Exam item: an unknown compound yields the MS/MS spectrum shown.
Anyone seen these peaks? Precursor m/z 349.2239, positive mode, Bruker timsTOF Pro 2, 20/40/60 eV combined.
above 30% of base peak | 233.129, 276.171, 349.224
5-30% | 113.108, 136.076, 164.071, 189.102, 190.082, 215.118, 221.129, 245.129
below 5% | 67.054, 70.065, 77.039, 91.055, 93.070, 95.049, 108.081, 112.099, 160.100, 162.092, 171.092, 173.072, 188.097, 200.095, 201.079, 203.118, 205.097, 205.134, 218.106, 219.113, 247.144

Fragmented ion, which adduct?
[M+H]+
What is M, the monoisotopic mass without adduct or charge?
348.2161
Which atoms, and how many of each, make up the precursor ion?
C18H29N4O3+
What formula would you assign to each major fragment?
276.171 C15H22N3O2+; 233.129 C13H17N2O2+; 221.129 C12H17N2O2+; 215.118 C13H15N2O+; 164.071 C9H10NO2+
Neutral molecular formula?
C18H28N4O3
Compute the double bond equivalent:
7
Structure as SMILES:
CCNC(=O)CN1CCCN(C(=O)c2cc(O)nc(C(C)C)c2)CC1
